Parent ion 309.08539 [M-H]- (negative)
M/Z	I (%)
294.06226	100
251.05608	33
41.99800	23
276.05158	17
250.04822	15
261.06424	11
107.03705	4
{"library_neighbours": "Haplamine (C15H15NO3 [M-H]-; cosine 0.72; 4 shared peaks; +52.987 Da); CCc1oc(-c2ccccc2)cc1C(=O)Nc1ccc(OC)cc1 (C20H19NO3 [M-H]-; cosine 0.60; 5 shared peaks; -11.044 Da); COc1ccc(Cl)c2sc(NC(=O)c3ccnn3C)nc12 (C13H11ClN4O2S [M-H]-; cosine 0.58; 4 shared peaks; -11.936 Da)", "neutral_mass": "310.0929", "candidate_formulas": "C15H13F3N2O2 (-0.8 ppm), C7H17F3N4O4S (+1.3 ppm), C16H17F2O2P (-2.4 ppm), C18H12F2N2O (+2.9 ppm), C12H14F4N2O3 (-4.5 ppm); 32 CHNOPSFCl formulas within 5 ppm", "formula": "C15H13F3N2O2", "neutral_losses": "CH3 (a methyl radical) to 294.06226", "diagnostic_ions": "41.99800 = cyanate", "groups": "amide, methoxy, aniline nitrogen, benzene ring, trifluoromethyl", "smiles": "c1(Nc2cccc(C(F)(F)F)c2)ccc(OC)cc1C(N)=O", "instrument": "Orbitrap ID-X", "collision_energy": "NCE 45%"}
